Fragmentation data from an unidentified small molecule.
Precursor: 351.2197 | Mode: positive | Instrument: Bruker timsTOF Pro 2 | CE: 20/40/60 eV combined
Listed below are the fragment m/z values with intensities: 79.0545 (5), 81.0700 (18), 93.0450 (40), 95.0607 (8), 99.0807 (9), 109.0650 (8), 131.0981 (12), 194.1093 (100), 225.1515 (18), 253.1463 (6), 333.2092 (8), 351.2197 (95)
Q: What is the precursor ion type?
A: [M+H]+
Q: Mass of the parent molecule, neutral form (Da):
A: 350.2118
Q: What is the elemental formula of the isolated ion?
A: C18H28FN4O2+
Q: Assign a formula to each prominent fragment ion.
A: 225.1515 C11H18FN4+, 194.1093 C10H13FN3+, 131.0981 C6H12FN2+, 93.0450 C5H5N2+, 81.0700 C6H9+
Q: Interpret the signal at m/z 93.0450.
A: C5H5N2+
Q: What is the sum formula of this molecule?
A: C18H27FN4O2
Q: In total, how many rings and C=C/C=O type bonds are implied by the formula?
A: 7
Q: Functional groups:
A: amide; alcohol; tertiary amine; pyrrolidine; pyrimidine
Q: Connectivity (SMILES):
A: CN(CC1CC(F)CN1Cc1cncnc1)C(=O)C1(O)CCCCC1
